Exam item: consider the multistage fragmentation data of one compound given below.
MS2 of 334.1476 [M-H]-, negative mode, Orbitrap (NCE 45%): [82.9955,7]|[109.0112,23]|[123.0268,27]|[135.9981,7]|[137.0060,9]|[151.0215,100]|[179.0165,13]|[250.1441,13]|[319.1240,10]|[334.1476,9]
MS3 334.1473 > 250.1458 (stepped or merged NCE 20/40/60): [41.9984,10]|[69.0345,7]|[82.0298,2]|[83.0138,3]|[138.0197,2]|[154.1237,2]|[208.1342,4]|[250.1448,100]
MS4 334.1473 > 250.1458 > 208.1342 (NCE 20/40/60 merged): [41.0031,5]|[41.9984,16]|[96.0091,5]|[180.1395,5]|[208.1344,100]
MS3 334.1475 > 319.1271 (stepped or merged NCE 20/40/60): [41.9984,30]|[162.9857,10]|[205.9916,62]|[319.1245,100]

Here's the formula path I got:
C18H24NO3S- -(C4H4S)-> C14H20NO3- -(C2H2O)-> C12H18NO2-
C18H24NO3S- -(CH3)-> C17H21NO3S-
Formula	C18H25NO3S
Smiles	CCCCC(CC)CN1C(=O)C(O)=C(C(C)=O)C1c1cccs1
